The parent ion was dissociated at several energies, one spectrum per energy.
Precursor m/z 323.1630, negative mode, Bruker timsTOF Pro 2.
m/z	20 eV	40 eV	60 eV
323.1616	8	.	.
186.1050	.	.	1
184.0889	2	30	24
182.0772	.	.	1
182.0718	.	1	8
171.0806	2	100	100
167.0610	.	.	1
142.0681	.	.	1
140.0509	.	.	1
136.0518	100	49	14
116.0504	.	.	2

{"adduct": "[M-H]-", "fragments": "184.0889 C11H10N3-; 136.0518 C6H6N3O-", "formula": "C17H20N6O", "smiles": "Cc1ccccc1-c1cc(NC(=O)Nc2c(C)n[nH]c2C)n(C)n1"}
